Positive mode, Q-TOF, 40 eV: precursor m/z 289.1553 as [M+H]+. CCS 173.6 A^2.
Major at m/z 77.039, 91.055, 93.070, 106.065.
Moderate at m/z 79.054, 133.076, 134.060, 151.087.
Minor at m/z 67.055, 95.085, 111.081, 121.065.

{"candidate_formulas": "C16H20N2O3 (+2.2 ppm), C10H22F2N2O5 (-5.7 ppm), C16H20F4 (-7.3 ppm); 20 CHNOPSFCl formulas within 10 ppm", "formula": "C16H20N2O3", "fragments": "151.087 C8H11N2O+, 134.060 C8H8NO+, 133.076 C8H9N2+, 106.065 C7H8N+, 93.070 C7H9+, 91.055 C7H7+, 79.054 C6H7+, 77.039 C6H5+", "name": "rac-(1R,5R,6S)-6-(4,5-dimethylpyridine-2-amido)bicyclo[3.2.0]heptane-3-carboxylic acid", "smiles": "c1nc(C(=O)NC2CC3CC(C(=O)O)CC32)cc(C)c1C"}
